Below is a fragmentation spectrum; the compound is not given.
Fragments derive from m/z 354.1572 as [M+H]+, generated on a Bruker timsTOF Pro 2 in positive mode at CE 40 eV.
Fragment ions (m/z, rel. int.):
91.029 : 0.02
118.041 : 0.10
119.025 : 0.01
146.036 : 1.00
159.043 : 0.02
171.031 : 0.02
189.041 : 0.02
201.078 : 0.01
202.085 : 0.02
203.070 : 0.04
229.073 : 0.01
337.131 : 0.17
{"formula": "C18H19N5O3", "groups": "amide, benzene ring, pyrazole, pyrimidine", "smiles": "Cc1cccc(OCC(C)NC(=O)c2ccnc3c(C(N)=O)cnn23)c1"}
